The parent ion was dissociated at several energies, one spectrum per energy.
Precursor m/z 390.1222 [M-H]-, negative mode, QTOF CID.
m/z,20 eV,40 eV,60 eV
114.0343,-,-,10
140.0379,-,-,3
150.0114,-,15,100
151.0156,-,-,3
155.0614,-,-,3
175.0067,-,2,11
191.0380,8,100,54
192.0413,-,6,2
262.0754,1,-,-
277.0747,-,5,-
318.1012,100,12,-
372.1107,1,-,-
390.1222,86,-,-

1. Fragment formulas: 318.1012 C16H17ClN3O2-; 191.0380 C10H8ClN2-; 175.0067 C9H4ClN2-
2. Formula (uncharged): C19H22ClN3O4
3. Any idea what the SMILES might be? N(CCC(=O)O)(CC1CCCO1)C(=O)c1cn(-c2ccc(Cl)cc2)nc1C
